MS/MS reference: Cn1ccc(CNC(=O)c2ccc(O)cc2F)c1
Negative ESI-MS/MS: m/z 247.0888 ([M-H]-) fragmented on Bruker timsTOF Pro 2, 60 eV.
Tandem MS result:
strong (>30%): 91.0186 111.0252
medium (5-30%): 90.0110 110.0169 136.0200 146.0249
weak (<5%): 89.0030 105.0224 117.0224 118.0301
CCS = 163.7
